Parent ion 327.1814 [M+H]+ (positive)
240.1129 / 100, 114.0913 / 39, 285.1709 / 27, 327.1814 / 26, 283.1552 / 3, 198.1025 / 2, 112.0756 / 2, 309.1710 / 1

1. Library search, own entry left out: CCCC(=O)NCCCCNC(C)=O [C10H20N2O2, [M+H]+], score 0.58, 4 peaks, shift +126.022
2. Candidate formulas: C18H22N4O2 (-0.5 ppm), C15H31FO2S2 (-2.5 ppm), C17H26O6 (+3.6 ppm), C11H19FN10O (+4.3 ppm); 17 CHNOPSFCl formulas within 5 ppm
3. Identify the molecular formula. C18H22N4O2
4. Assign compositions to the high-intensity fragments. 285.1709 C16H21N4O+; 283.1552 C16H19N4O+; 240.1129 C14H14N3O+; 114.0913 C6H12NO+
5. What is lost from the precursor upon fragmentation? C4H9NO (morpholine) to 240.1129
6. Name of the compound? 1-[2-methyl-4-(2-morpholin-4-ylethyl)-4H-pyrazolo[1,5-a]benzimidazol-3-yl]ethanone
7. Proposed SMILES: CC(=O)c1c(C)nn2c3ccccc3n(CCN3CCOCC3)c12
8. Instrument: Orbitrap ID-X
9. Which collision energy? NCE 30
